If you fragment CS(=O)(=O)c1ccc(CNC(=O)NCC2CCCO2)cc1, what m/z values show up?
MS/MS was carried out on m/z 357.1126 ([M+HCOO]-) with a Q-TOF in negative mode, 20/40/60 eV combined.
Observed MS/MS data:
peak_mz = [311.1091, 210.0257, 210.0193, 78.9876]
relInt = [100, 92, 76, 12]
ion = ["C14H19N2O4S-", "", "", "CH3O2S-"]
CCS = 186.8
